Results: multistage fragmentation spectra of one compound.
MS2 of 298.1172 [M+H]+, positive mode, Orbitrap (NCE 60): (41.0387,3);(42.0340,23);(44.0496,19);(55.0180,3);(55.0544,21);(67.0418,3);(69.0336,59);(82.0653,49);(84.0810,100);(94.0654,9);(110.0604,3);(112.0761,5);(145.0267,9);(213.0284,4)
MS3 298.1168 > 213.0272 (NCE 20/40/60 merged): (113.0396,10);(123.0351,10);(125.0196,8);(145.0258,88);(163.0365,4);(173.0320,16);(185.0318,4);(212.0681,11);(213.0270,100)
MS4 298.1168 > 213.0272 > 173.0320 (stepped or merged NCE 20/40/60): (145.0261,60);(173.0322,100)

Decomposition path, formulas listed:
C14H15F3N3O+ -(C5H11N)-> C9H4F3N2O+ -(C2O)-> C7H4F3N2+
Q: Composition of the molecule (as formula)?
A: C14H14F3N3O
Q: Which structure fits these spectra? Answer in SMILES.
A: CN1CCC(c2nc(-c3cccc(C(F)(F)F)c3)no2)C1
